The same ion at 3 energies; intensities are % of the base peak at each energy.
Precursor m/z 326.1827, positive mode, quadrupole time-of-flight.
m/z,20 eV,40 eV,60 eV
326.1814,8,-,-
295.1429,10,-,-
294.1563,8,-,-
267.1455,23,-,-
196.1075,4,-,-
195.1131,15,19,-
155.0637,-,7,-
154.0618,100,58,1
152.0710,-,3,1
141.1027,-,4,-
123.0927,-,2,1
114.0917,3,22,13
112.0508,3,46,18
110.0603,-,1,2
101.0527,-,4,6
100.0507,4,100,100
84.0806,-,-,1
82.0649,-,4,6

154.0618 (C6H8N3O2+) dominates at low energy and 100.0507 (C3H6N3O+) at high energy.
{"adduct": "[M+H]+", "formula": "C14H23N5O4", "smiles": "CNC(=O)C1(COC)CCCN1C(=O)CCn1ncn(C)c1=O"}
